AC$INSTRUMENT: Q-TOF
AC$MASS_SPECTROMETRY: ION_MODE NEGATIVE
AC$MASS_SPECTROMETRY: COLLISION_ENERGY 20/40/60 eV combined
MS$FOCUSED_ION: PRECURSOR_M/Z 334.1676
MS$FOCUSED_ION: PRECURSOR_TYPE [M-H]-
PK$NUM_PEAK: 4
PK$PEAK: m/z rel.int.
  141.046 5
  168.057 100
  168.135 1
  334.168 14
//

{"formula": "C19H21N5O", "precursor_ion": "C19H20N5O-", "fragments": "168.057 C10H6N3-; 141.046 C9H5N2-", "smiles": "COCCn1nc(C)c(CNc2cc(C#N)nc3ccccc23)c1C"}
